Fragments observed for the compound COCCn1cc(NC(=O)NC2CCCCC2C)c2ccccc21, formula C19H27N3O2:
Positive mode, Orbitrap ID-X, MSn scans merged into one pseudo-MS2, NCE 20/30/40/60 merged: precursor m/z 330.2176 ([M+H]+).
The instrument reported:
- above 30% of base peak: 117.057	132.081	159.092	191.118
- 5-30%: 55.054	89.038	90.046	104.049	105.070	131.060	132.068	133.076
